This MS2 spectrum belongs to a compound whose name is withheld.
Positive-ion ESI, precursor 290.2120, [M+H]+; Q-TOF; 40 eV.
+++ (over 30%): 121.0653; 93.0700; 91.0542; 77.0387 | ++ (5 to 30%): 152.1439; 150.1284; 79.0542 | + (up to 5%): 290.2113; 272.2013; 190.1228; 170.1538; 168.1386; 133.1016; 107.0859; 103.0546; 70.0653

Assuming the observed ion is [M+H]+, M is 290.2120 - 1.0073 = 289.2047 Da.
10 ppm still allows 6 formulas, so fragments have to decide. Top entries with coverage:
C18H27NO2 +1.9 ppm, 100%
C13H28ClN5 +4.8 ppm, 40%
C11H24FN7O +7.2 ppm, 39%
m/z 272.2013 unexplained by C13H28ClN5; explained by C18H27NO2 as C18H26NO+.
Final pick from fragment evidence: C18H27NO2, at +1.9 ppm, RDBE 6.
Product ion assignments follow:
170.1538 C10H20NO+, loss of C8H8O
152.1439 C10H18N+, loss of C8H10O2
150.1284 C10H16N+, loss of C8H12O2
121.0653 C8H9O+, loss of C10H19NO
103.0546 C8H7+, loss of C10H21NO2
93.0700 C7H9+, loss of C11H19NO2
91.0542 C7H7+, loss of C11H21NO2; benzyl/tropylium
79.0542 C6H7+, loss of C12H21NO2
77.0387 C6H5+, loss of C12H23NO2; phenyl
These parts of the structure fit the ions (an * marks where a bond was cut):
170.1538 *N1CCCC1C1CCCCC1O
152.1439 *C1CCCCC1C1CCCN1*
150.1284 *C1CCCCC1C1CCCN1*
121.0653 *Cc1ccc(CO)cc1
We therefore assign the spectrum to OCc1ccc(CN2CCCC2C2CCCCC2O)cc1, a compound of formula C18H27NO2.
